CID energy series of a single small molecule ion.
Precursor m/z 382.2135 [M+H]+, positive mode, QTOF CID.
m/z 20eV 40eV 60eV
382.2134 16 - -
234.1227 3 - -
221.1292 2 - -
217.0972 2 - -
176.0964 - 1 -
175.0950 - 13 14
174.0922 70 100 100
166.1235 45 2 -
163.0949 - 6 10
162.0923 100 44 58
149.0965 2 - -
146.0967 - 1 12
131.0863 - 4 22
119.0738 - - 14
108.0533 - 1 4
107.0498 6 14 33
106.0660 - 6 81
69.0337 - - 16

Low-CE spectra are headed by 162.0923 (C10H12NO+); high-CE spectra are headed by 174.0922 (C11H12NO+).
1. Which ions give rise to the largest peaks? 174.0922 C11H12NO+; 166.1235 C10H16NO+; 162.0923 C10H12NO+; 146.0967 C10H12N+; 131.0863 C10H11+; 119.0738 C8H9N+; 107.0498 C7H7O+; 106.0660 C7H8N+
2. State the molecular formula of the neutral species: C22H27N3O3
3. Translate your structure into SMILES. CC(CCc1ccc(O)cc1)NC(=O)NCc1ccc(N2CCCC2=O)cc1
